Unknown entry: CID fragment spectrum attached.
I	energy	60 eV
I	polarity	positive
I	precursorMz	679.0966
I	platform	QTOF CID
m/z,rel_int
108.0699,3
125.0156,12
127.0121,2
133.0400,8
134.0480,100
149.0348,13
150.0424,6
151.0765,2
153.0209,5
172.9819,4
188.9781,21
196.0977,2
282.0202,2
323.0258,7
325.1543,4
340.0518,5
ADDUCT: [2M+H]+
NEUTRAL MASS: 339.0444
PRECURSOR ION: C28H29Cl2N6O6S2+
FRAGMENTS: 340.0518 C14H15ClN3O3S+; 172.9819 C7H6ClOS+; 133.0400 C7H5N2O+; 125.0156 C7H6Cl+
FORMULA: C14H14ClN3O3S
SMILES: Cc1ccc(S(=O)(=O)Nc2cccc(NC(N)=O)c2)cc1Cl
